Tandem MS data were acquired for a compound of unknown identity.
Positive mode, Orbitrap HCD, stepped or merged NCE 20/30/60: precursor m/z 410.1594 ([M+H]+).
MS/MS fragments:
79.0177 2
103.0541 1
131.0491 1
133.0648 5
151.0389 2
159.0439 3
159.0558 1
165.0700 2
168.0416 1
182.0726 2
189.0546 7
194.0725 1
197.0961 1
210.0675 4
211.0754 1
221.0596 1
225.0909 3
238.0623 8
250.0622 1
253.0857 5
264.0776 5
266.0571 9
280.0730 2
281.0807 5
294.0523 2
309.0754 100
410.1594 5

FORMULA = C23H23NO6
SMILES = COc1ccc2c(=O)c(Oc3ccc(C(=O)NCC4CCCO4)cc3)c(C)oc2c1
